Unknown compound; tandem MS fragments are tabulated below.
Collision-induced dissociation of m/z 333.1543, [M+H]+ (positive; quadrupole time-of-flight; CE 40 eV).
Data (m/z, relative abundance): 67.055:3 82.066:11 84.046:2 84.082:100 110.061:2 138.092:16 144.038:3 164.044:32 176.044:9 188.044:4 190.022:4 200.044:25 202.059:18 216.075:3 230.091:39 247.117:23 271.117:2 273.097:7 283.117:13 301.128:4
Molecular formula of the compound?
C14H19F3N4O2
Molecular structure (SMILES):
FC(F)(F)c1ccc(NC2CCN(C(=O)CCOC)CC2)nn1
